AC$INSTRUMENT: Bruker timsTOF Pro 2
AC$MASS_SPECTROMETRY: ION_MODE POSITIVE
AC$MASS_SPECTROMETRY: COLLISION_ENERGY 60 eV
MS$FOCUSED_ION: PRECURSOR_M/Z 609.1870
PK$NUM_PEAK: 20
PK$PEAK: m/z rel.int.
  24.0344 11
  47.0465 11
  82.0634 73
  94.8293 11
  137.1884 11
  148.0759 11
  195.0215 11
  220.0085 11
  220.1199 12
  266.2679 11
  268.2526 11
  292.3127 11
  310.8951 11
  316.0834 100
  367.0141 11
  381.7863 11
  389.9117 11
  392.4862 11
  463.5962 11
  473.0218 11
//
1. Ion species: [2M+Na]+
2. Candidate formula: C11H14F3N3O3
3. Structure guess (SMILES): CCOC(=O)CC(NC(=O)c1ccn(C)n1)C(F)(F)F
4. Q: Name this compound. ethyl 4,4,4-trifluoro-3-[(1-methyl-1H-pyrazol-3-yl)formamido]butanoate
